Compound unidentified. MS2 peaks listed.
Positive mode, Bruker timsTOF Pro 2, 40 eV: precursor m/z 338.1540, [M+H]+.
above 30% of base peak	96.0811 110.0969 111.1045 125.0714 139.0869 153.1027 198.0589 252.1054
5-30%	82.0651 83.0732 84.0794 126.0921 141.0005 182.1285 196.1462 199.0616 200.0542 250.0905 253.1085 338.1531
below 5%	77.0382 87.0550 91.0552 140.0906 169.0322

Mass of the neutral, [M+H]+ basis: 338.1540 - 1.0073 = 337.1467 Da
Accurate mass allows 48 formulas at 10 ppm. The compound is C16H23N3O3S (+2.1 ppm, 7 rings plus double bonds).
Here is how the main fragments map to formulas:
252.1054 C13H18NO2S+, loss of C3H6N2O
198.0589 C9H12NO2S+, loss of C7H12N2O
125.0714 C6H9N2O+, loss of C10H15NO2S
111.1045 C7H13N+, loss of C9H11N2O3S
110.0969 C7H12N+, loss of C9H12N2O3S
Structural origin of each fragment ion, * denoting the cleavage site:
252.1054 *C1CCN(CCS(=O)(=O)c2ccccc2)CC1
111.1045 *CCN1CCC(*)CC1
110.0969 *CCN1CCC(*)CC1
Structure: O=C1NCCN1C1CCN(CCS(=O)(=O)c2ccccc2)CC1 (C16H23N3O3S).
